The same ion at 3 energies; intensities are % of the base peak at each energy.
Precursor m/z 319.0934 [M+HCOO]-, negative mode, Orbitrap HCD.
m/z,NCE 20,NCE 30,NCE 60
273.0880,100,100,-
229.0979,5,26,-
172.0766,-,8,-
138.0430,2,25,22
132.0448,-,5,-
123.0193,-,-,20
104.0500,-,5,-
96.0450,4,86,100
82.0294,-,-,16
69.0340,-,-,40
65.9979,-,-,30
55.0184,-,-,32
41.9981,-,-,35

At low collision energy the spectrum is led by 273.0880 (C14H13N2O4-); at high energy, 96.0450 (C5H6NO-) takes over.
{"fragments": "273.0880 C14H13N2O4-, 229.0979 C13H13N2O2-, 138.0430 C6H6N2O2-, 123.0193 C5H3N2O2-, 96.0450 C5H6NO-, 82.0294 C4H4NO-, 41.9981 CNO-", "formula": "C14H14N2O4", "smiles": "Cc1noc(C)c1C(=O)NCc1cccc(C(=O)O)c1"}
